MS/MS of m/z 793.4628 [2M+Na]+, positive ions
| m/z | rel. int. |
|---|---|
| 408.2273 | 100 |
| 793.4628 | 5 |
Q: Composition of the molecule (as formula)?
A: C22H31N3O3
Q: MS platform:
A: Bruker timsTOF Pro 2
Q: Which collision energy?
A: stepped 20/40/60 eV
Q: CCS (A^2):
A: 280.5
